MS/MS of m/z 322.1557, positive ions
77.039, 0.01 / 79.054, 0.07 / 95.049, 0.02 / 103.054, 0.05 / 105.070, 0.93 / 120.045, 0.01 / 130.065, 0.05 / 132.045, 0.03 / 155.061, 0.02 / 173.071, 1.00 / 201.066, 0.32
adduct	[M+H]+
formula	C19H19N3O2
fragments	201.066 C11H9N2O2+, 173.071 C10H9N2O+, 132.045 C8H6NO+, 130.065 C9H8N+, 105.070 C8H9+, 103.054 C8H7+, 79.054 C6H7+
class	Organoheterocyclic compounds > Diazanaphthalenes > Benzodiazines
smiles	O=C(CCc1nc2ccccc2c(=O)[nH]1)NC(C)c1ccccc1
instrument	Orbitrap ID-X
collision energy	NCE 60%
